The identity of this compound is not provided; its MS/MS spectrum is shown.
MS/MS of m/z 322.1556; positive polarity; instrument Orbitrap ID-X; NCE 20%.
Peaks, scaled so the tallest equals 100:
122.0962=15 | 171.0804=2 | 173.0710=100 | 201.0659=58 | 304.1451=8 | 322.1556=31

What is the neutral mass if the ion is [M+H]+? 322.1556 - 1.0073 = 321.1483 Da.
Candidates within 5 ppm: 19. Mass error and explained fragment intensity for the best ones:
C13H25Cl2N5 -1.2 ppm, 95%
C16H20FN3O3 -1.7 ppm, 100%
C19H19N3O2 +1.9 ppm, 100%
C9H17F2N9O2 +3.1 ppm, 100%
C9H20FN9OS -3.8 ppm, 100%
Equal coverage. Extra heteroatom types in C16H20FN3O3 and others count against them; C19H19N3O2 stands (+1.9 ppm, RDBE 12).
Can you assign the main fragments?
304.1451 C19H18N3O+, loss of water (H2O)
201.0659 C11H9N2O2+, loss of C8H11N
173.0710 C10H9N2O+, loss of C9H11NO
122.0962 C8H12N+, loss of C11H8N2O2
Cleavage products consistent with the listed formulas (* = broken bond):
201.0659 *C(=O)Cc1nn(C)c(=O)c2ccccc12
173.0710 *Cc1nn(C)c(=O)c2ccccc12
122.0962 *Nc1ccc(C)cc1C
Compound: N-(2,4-dimethylphenyl)-2-(3-methyl-4-oxo-3,4-dihydrophthalazin-1-yl)acetamide. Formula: C19H19N3O2. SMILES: Cc1ccc(NC(=O)Cc2nn(C)c(=O)c3ccccc23)c(C)c1.
